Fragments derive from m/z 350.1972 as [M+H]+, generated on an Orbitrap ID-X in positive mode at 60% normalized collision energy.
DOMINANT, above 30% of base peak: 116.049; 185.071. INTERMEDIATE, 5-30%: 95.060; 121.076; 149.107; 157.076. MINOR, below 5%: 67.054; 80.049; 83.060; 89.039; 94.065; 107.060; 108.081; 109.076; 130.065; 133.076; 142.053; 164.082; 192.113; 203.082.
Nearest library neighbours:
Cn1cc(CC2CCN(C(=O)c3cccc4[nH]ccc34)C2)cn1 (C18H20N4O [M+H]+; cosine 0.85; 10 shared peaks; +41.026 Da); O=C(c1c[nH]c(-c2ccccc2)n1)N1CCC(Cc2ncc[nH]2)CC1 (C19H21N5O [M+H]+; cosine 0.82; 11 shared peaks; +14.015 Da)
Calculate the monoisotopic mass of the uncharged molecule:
349.1903
Possible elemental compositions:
C12H27N7O3S (+0.9 ppm), C20H23N5O (-1.0 ppm), C15H23F4N5 (+2.8 ppm); 13 CHNOPSFCl formulas within 5 ppm
Best-fit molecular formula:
C20H23N5O
What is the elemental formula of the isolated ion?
C20H24N5O+
Annotate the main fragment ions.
185.071 C11H9N2O+; 116.049 C8H6N+; 95.060 C5H7N2+
Predicted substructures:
amide; benzene ring; piperidine; pyrazole
Can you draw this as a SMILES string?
Cn1nc(-c2ccccc2)cc1C(=O)N1CCC(c2ccnn2C)CC1
